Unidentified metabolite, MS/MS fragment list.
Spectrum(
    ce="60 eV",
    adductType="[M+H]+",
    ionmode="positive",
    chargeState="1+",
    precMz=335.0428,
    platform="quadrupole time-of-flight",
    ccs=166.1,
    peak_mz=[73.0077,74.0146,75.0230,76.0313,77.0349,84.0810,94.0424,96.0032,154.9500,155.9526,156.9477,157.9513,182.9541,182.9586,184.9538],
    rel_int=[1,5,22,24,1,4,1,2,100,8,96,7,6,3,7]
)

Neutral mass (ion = [M+H]+): 335.0428 - 1.0073 = 334.0355 Da.
Allowing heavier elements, C12H19BrN2O2S fits at +1.4 ppm (RDBE 4).
Main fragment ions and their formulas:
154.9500 C6H4Br+, loss of C6H16N2O2S
84.0810 C5H10N+, loss of C7H10BrNO2S
76.0313 C6H4+, loss of C6H16BrN2O2S
75.0230 C6H3+, loss of C6H17BrN2O2S
74.0146 C6H2+, loss of C6H18BrN2O2S
The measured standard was N-(2-amino-2-ethylbutyl)-2-bromobenzene-1-sulfonamide (C12H19BrN2O2S), SMILES CCC(N)(CC)CNS(=O)(=O)c1ccccc1Br.
